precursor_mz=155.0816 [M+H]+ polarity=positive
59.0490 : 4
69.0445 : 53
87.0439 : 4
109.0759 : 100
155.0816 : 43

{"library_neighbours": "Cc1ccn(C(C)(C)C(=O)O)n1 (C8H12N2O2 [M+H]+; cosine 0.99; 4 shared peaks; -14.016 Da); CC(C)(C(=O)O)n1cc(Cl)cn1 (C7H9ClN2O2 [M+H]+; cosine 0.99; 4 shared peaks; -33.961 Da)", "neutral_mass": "154.0742", "formula": "C7H10N2O2", "fragments": "109.0759 C6H9N2+; 69.0445 C3H5N2+; 59.0490 C3H7O+", "smiles": "CC(C)(C(=O)O)n1cccn1", "instrument": "Orbitrap ID-X", "collision_energy": "20% (normalized)"}
